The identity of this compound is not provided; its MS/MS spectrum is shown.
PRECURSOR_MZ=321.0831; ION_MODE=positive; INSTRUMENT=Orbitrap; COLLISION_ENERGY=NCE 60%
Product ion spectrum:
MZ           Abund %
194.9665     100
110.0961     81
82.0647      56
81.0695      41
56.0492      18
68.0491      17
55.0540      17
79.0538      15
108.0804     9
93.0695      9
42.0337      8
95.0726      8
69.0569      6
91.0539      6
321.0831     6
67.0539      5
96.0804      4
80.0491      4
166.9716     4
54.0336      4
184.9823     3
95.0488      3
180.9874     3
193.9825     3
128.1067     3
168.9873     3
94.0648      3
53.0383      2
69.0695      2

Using [M+H]+, the arithmetic 321.0831 - 1.0073 gives 320.0758 Da for M.
41 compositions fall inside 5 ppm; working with C16H17ClN2OS (+2.5 ppm; RDBE 9).
Sub-formulas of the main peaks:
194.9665 C9H4ClOS+, loss of C7H14N2
110.0961 C7H12N+, loss of C9H6ClNOS
82.0647 C5H8N+, loss of C11H10ClNOS
81.0695 C6H9+, loss of C10H9ClN2OS
56.0492 C3H6N+, loss of C13H12ClNOS
Which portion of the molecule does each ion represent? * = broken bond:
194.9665 *C(=O)c1cc2cccc(Cl)c2s1
110.0961 *C1CN2CCC1CC2
82.0647 *C1CCN(*)CC1
Structure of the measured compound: Encenicline, C16H17ClN2OS, O=C(NC1CN2CCC1CC2)c1cc2cccc(Cl)c2s1.
Class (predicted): Benzothiophenes / 1-benzothiophenes
